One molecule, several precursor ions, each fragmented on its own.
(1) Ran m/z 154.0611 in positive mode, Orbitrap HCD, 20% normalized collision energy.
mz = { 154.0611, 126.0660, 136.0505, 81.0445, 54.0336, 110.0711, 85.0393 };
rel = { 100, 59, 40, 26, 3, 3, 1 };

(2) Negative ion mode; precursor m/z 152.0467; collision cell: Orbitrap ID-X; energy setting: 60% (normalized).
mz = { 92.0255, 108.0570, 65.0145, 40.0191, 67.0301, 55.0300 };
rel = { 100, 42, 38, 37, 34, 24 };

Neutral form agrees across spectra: 153.0538 from 154.0611 as [M+H]+; 153.0540 from 152.0467 as [M-H]-.
{"formula": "C6H7N3O2", "fragments": "from the [M-H]- precursor, 108.0570 C5H6N3-, 92.0255 C4H2N3-", "smiles": "CNc1cnc(C(=O)O)cn1"}
